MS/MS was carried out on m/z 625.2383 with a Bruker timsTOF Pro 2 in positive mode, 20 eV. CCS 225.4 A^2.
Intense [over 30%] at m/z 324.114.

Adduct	[2M+Na]+
Neutral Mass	301.1249
Formula	C16H19N3OS
